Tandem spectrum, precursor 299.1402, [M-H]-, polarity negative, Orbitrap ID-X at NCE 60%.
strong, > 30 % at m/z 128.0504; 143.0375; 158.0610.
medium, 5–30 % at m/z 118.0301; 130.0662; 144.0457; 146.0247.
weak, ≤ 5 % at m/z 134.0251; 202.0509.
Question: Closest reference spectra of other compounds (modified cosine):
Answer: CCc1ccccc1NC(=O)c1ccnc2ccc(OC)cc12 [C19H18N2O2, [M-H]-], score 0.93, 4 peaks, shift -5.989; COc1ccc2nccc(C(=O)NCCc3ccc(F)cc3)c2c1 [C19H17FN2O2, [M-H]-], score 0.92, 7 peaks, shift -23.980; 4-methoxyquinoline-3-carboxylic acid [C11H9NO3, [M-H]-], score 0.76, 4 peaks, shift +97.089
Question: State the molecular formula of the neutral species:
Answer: C17H20N2O3
Question: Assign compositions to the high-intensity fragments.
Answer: 158.0610 C10H8NO-, 144.0457 C9H6NO-, 143.0375 C9H5NO-, 130.0662 C9H8N-, 128.0504 C9H6N-
Question: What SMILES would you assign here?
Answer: COc1ccc2nccc(C(=O)NCC3CCOCC3)c2c1
